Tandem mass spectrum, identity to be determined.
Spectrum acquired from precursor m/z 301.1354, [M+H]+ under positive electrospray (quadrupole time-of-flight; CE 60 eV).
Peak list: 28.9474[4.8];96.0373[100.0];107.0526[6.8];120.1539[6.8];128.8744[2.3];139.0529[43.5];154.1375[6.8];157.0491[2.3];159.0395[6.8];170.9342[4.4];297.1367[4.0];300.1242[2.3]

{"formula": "C17H17FN2O2", "groups": "lactam; methoxy; aniline nitrogen; benzene ring; aryl fluoride", "smiles": "c1(OC)ccc(CN2CCNC(=O)c3ccccc32)cc1F"}
